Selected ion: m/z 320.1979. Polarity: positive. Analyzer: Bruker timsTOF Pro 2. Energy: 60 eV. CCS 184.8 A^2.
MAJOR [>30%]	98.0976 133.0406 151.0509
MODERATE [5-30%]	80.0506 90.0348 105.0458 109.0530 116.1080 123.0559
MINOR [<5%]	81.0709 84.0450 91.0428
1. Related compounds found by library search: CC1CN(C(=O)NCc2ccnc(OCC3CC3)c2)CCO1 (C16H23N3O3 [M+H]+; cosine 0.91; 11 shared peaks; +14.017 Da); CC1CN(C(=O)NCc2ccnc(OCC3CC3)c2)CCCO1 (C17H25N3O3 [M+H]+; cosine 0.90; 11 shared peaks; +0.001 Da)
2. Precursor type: [M+H]+
3. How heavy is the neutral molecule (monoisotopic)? 319.1896
4. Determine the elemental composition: C17H25N3O3
5. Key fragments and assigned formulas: 151.0509 C7H7N2O2+, 133.0406 C7H5N2O+, 109.0530 C6H7NO+, 105.0458 C6H5N2+, 98.0976 C6H12N+
6. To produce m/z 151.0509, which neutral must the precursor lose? C10H19NO
7. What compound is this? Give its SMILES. CC1CN(C(=O)NCc2ccnc(OCC3CC3)c2)CC(C)O1
